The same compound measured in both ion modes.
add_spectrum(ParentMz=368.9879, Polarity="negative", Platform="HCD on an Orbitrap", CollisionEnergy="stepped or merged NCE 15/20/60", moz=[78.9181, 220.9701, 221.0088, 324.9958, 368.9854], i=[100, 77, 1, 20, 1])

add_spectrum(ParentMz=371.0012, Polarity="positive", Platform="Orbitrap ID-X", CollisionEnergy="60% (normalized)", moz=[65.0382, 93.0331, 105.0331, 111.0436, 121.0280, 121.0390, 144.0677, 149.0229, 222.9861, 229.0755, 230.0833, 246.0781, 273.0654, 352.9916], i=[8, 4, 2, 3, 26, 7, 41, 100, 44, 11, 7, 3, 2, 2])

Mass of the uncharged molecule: 369.9952 from 368.9879 as [M-H]-, 369.9939 from 371.0012 as [M+H]+.
1. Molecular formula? C17H11BrN2O3
2. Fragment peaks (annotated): from the [M+H]+ precursor, 229.0755 C16H9N2+, 222.9861 C9H8BrN2+, 149.0229 C8H5O3+, 144.0677 C9H8N2+, 121.0280 C7H5O2+
3. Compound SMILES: O=C(O)c1ccccc1C(=O)Nc1ccc(Br)c2cccnc12
